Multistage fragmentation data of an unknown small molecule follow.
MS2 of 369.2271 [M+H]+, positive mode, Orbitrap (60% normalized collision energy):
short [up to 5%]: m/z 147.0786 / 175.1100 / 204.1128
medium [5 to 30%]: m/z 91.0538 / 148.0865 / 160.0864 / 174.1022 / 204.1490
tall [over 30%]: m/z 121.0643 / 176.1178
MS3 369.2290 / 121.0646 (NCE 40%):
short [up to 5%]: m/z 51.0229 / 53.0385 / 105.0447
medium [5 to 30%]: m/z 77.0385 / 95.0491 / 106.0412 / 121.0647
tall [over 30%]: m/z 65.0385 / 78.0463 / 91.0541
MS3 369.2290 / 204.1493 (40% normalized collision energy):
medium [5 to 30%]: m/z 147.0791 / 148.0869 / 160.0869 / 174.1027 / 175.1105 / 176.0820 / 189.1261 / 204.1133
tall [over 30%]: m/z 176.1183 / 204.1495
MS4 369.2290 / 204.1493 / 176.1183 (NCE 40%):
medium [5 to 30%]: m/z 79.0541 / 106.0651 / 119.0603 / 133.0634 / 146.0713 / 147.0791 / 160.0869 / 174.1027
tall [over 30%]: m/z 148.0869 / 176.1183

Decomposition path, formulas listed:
C21H29N4O2+, minus C13H20N4O gives C8H9O+
C21H29N4O2+, minus C9H11NO2 gives C12H18N3+, minus C2H4 gives C10H14N3+
Molecular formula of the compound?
C21H28N4O2
Proper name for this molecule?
2-(DIETHYLAMINO)-N-[(3-METHOXYPHENYL)METHYL]-5,6,7,8-TETRAHYDROQUINAZOLINE-6-CARBOXAMIDE
Which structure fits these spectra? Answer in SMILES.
CCN(CC)c1ncc2c(n1)CCC(C(=O)NCc1cccc(OC)c1)C2
